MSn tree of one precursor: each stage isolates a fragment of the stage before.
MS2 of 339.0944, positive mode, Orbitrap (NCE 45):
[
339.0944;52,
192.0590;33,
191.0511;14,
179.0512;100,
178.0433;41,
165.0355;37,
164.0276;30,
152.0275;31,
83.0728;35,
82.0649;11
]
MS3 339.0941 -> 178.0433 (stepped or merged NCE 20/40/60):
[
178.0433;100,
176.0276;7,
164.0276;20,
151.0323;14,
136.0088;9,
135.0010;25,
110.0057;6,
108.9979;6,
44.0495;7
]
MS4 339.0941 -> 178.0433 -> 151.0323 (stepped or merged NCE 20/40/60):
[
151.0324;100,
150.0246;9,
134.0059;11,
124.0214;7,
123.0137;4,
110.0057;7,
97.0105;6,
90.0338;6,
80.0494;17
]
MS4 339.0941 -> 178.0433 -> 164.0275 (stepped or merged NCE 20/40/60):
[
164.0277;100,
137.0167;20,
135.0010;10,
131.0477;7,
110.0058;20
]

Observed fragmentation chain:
C14H19N4O2S2+ -(C6H11NO2S)-> C8H8N3S+ -(CHN)-> C7H7N2S+
C14H19N4O2S2+ -(C6H11NO2S)-> C8H8N3S+ -(CH2)-> C7H6N3S+
Question: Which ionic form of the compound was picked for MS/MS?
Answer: [M+H]+
Question: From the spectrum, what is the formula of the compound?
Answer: C14H18N4O2S2
Question: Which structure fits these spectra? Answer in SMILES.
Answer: O=S(=O)(C1CC1)N1CCCN(c2ncnc3sccc23)CC1
